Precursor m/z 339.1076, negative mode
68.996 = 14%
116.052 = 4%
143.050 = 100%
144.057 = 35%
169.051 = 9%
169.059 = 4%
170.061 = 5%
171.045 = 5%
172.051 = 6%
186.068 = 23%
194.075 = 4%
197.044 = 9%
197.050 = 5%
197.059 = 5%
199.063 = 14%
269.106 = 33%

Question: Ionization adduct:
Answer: [M-H]-
Question: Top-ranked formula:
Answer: C15H15F3N4O2
Question: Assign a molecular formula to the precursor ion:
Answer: C15H14F3N4O2-
Question: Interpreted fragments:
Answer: 269.106 C14H13N4O2-; 144.057 C8H6N3-; 143.050 C10H7O-
Question: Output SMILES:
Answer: O=C(c1cccc(-c2ncn[nH]2)c1)N1CCCC(O)(C(F)(F)F)C1
Question: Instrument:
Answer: Bruker timsTOF Pro 2
Question: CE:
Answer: 60 eV
Question: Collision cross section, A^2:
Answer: 177.6
